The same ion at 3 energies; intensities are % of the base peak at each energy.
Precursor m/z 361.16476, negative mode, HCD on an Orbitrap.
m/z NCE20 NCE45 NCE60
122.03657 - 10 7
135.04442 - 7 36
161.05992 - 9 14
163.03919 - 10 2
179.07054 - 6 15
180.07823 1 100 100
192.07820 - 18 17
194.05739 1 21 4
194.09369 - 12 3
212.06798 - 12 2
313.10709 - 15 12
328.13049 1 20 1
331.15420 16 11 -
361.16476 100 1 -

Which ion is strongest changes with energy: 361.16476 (C20H25O6-) at the low end, 180.07823 (C10H12O3-) at the high end.
ADDUCT: [M-H]-
FORMULA: C20H26O6
SMILES: COc1cc(CC(CO)c2cc(CCCO)cc(OC)c2O)ccc1O
NAME: Tetrahydrodehydrodiconiferyl alcohol
